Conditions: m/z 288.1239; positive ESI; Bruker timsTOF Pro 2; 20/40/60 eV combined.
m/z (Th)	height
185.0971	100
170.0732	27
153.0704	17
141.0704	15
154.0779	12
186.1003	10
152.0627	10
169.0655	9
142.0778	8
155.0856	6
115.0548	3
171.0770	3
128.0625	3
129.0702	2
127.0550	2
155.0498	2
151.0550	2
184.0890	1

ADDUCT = [M+H]+
FORMULA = C16H17NO4
PRECURSOR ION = C16H18NO4+
NAME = 2-[(2S)-2-(6-methoxynaphthalen-2-yl)propanamido]acetic acid
SMILES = COc1ccc2cc(C(C)C(=O)NCC(=O)O)ccc2c1
